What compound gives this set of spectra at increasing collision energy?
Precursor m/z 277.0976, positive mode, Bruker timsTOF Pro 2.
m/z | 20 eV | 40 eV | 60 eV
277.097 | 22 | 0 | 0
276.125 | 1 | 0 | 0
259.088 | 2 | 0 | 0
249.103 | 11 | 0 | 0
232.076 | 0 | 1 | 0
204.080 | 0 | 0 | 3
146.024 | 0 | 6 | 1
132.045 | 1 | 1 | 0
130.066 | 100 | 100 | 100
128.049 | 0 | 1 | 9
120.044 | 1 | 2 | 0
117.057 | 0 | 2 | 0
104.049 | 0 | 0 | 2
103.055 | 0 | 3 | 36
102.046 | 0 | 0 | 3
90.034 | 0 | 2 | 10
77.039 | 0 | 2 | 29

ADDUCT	[M+H-CH3OH]+
FRAGMENTS	249.103 C16H13N2O+, 130.066 C9H8N+, 90.034 C6H4N+, 77.039 C6H5+
FORMULA	C18H16N2O3
NAME	methyl 2-[2-(1H-indol-3-yl)acetamido]benzoate
SMILES	COC(=O)c1ccccc1NC(=O)Cc1c[nH]c2ccccc12
